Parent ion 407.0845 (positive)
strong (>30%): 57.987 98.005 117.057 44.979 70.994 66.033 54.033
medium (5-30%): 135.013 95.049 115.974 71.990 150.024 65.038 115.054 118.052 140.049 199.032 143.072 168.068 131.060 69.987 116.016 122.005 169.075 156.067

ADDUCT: [M+H]+
CANDIDATE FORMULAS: C17H18N4O4S2 (+0.7 ppm), C12H21F2N2O7PS (-0.7 ppm), C18H14N8S2 (-2.6 ppm), C12H19FO14 (+3.3 ppm); 119 CHNOPSFCl formulas within 5 ppm
FORMULA: C18H14N8S2
FRAGMENTS: 115.974 C4H4S2+, 70.994 C3H3S+, 69.987 C3H2S+, 44.979 CHS+
GROUPS: thioether; benzene ring; alkyne
SMILES: C(#CCSc1nnn(-c2ccccc2)n1)CSc1nnn(-c2ccccc2)n1
NAME: 2-phenyl-5-({4-[(2-phenyl-2H-tetraazol-5-yl)sulfanyl]-2-butynyl}sulfanyl)-2H-tetraazole
INSTRUMENT: Orbitrap ID-X
COLLISION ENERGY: NCE 60%
